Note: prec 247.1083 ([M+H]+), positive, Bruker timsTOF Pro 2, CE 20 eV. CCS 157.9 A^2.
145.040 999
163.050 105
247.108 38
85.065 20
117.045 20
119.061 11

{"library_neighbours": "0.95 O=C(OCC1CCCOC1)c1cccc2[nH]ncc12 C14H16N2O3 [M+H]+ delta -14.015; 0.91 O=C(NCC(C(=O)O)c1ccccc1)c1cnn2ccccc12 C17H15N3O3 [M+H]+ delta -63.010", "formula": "C13H14N2O3", "rdbe": "8", "name": "(oxolan-3-yl)methyl 1H-indazole-4-carboxylate", "smiles": "n1cc2c(C(=O)OCC3CCOC3)cccc2[nH]1"}
